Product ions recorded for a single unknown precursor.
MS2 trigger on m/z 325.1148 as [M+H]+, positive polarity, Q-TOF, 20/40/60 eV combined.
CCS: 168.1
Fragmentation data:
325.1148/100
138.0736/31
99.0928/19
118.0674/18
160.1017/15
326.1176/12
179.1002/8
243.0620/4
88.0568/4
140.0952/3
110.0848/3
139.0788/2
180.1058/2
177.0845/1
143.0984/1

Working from [M+H]+: M = 325.1148 - 1.0073 = 324.1075 Da.
Taking C11H18F2N4O3S from the 62 candidates at 10 ppm (+2.3 ppm error, RDBE 4).
Subformula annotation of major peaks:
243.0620 C7H13F2N2O3S+, loss of C4H6N2
160.1017 C7H13FN2O+, loss of C4H6FN2O2S
140.0952 C7H12N2O+, loss of C4H7F2N2O2S
138.0736 C5H10F2NO+, loss of C6H9N3O2S
99.0928 C5H11N2+, loss of C6H8F2N2O3S
88.0568 C4H7FN+, loss of C7H12FN3O3S
Annotation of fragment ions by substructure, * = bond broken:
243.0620 *S(=O)(=O)N1CCN(CC(F)(F)CO)CC1
99.0928 *CN1CCN(*)CC1
Verdict: Cn1nccc1S(=O)(=O)N1CCN(CC(F)(F)CO)CC1 (formula C11H18F2N4O3S).
